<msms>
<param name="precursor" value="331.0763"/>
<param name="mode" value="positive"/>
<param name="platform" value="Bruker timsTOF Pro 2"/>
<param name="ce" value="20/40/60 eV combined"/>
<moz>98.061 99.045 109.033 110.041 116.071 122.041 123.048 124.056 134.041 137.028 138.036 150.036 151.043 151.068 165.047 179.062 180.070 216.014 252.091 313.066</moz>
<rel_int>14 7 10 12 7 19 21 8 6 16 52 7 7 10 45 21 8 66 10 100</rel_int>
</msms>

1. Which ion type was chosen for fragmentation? [M+H]+
2. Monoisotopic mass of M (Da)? 330.0686
3. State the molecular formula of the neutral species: C13H15FN2O5S
4. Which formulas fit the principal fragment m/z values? 313.066 C13H14FN2O4S+, 216.014 C8H7FNO3S+, 179.062 C9H8FN2O+, 151.068 C8H8FN2+, 138.036 C7H5FNO+, 122.041 C7H5FN+, 110.041 C6H5FN+, 98.061 C5H8NO+
5. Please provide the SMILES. CS(=O)(=O)Nc1ccc(F)cc1C(=O)NC1CC(C(=O)O)C1
